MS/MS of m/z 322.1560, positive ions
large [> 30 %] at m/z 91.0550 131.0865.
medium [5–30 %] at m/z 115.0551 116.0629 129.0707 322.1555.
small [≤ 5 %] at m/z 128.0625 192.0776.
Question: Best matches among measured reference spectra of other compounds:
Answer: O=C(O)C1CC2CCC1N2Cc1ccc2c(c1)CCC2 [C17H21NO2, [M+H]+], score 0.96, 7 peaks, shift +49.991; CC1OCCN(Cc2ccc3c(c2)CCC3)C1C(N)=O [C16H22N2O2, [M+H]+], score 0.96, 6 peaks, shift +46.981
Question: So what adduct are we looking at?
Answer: [M+H]+
Question: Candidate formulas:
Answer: C18H24ClNO2 (-2.6 ppm), C19H19N3O2 (+3.1 ppm), C13H21F2N3O4 (-4.0 ppm); 34 CHNOPSFCl formulas within 10 ppm
Question: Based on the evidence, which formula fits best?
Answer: C19H19N3O2
Question: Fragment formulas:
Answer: 131.0865 C10H11+, 116.0629 C9H8+, 91.0550 C7H7+
Question: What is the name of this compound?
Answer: N-[(2,3-dihydro-1H-inden-5-yl)methyl]-3,6-dimethyl-[1,2]oxazolo[5,4-b]pyridine-4-carboxamide
Question: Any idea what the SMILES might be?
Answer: Cc1cc(C(=O)NCc2ccc3c(c2)CCC3)c2c(C)noc2n1
Question: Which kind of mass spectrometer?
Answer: Bruker timsTOF Pro 2
Question: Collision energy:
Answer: stepped 20/40/60 eV
Question: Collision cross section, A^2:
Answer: 183.4
